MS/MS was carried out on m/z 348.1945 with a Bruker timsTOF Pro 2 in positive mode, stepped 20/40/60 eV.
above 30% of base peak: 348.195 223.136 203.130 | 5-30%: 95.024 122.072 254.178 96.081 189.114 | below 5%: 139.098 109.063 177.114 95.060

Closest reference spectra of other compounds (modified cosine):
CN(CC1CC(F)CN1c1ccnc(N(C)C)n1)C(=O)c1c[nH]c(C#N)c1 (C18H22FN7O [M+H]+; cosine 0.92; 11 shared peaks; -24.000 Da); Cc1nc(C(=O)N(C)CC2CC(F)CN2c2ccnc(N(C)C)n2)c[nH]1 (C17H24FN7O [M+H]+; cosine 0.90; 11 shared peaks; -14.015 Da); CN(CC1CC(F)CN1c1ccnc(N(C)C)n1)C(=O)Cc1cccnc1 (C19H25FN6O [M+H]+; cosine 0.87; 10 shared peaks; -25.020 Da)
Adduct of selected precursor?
[M+H]+
Formula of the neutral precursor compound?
C16H22FN7O
MS2 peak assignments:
254.178 C12H21FN5+, 223.136 C11H16FN4+, 189.114 C10H13N4+, 139.098 C6H11N4+, 122.072 C6H8N3+, 96.081 C6H10N+, 95.024 C4H3N2O+
Compute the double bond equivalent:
9
Give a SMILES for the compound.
C1C(F)CC(CN(C)C(=O)c2cn[nH]c2)N1c1ccnc(N(C)C)n1
